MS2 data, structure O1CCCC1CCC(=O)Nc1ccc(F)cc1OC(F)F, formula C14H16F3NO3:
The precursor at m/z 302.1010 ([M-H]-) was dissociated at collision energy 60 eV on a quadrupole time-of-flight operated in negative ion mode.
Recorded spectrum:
126.036 (I=100) C6H5FNO-, 136.020 (I=14) C7H3FNO-, 125.029 (I=6)
